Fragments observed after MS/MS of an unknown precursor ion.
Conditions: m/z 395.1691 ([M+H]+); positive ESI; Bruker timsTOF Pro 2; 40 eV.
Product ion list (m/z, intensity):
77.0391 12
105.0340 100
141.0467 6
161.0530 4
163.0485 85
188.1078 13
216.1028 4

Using [M+H]+, the arithmetic 395.1691 - 1.0073 gives 394.1618 Da for M.
Accurate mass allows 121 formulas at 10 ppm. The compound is C19H21F3N4O2 (+0.4 ppm, 10 rings plus double bonds).
Main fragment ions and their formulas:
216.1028 C13H14NO2+, loss of C6H8F3N3
163.0485 C6H6F3N2+, loss of C13H16N2O2
105.0340 C7H5O+, loss of C12H17F3N4O; benzoyl
77.0391 C6H5+, loss of C13H17F3N4O2; phenyl
Substructures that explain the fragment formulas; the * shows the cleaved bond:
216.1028 *C(=O)C1CCCN(C(=O)c2ccccc2)C1
163.0485 *Cc1cn(C)nc1C(F)(F)F
105.0340 *C(=O)c1ccccc1
77.0391 *c1ccccc1
Verdict: FC(F)(F)c1nn(C)cc1CNC(=O)C1CCCN(C(=O)c2ccccc2)C1 (formula C19H21F3N4O2).
